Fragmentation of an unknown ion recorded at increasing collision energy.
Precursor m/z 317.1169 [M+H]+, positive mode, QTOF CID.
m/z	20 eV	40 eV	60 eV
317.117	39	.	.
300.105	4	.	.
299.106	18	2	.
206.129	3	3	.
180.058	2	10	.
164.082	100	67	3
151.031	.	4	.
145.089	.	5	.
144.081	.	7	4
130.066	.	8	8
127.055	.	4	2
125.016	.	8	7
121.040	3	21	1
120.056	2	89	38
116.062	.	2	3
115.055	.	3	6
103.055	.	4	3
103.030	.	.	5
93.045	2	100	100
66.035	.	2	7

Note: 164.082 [C8H10N3O+] is the top peak at low CE, replaced by 93.045 [C5H5N2+] once the energy is high.
Product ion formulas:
299.106 C16H16ClN4+; 180.058 C10H11ClN+; 164.082 C8H10N3O+; 121.040 C6H5N2O+; 120.056 C6H6N3+; 93.045 C5H5N2+
Formula:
C16H17ClN4O
Which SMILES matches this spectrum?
Nc1cccc(C(=O)N2CCNCC2c2ccccc2Cl)n1
Identity:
6-[2-(2-chlorophenyl)piperazine-1-carbonyl]pyridin-2-amine
